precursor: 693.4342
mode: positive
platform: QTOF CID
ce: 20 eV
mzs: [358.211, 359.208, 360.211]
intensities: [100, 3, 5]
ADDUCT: [2M+Na]+
FORMULA: C18H29N3O3
PRECURSOR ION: C36H58N6NaO6+
